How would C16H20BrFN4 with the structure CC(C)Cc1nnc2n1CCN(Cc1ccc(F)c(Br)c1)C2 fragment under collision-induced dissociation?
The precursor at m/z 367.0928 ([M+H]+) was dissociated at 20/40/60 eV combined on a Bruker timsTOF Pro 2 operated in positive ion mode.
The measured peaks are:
367.093 100
186.956 62
179.130 6
165.114 4
152.119 11
138.104 5
138.090 5
111.079 4
110.072 2
108.037 16
107.030 5
84.081 3
CCS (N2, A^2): 182.1
